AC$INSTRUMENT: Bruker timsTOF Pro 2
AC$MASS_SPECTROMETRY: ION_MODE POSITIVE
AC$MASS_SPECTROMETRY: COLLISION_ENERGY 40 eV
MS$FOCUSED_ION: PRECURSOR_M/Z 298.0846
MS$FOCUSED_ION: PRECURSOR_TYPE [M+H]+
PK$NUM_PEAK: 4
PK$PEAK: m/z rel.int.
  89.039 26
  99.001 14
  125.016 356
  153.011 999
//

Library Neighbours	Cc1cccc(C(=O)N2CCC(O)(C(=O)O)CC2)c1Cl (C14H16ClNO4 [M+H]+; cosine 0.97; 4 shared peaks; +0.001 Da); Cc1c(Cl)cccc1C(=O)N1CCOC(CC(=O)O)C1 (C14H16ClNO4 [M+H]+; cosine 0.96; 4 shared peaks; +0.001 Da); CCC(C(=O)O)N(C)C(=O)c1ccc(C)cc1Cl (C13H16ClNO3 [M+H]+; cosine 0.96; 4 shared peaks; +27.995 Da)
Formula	C14H16ClNO4
Fragments	153.011 C8H6ClO+, 125.016 C7H6Cl+
Diagnostic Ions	125.016 = chlorobenzyl
Smiles	Cc1cccc(C(=O)N2CCOCC2CC(=O)O)c1Cl
Name	2-[4-(2-chloro-3-methylbenzoyl)morpholin-3-yl]acetic acid
